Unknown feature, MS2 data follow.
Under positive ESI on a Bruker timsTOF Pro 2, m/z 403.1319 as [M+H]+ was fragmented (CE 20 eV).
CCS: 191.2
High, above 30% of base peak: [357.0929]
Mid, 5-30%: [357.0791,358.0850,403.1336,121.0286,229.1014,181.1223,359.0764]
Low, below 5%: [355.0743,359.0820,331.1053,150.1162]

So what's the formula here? C20H22N2O5S. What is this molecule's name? ethyl 4-[3-(pyrrolidine-1-sulfonyl)benzamido]benzoate. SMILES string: CCOC(=O)c1ccc(NC(=O)c2cccc(S(=O)(=O)N3CCCC3)c2)cc1.
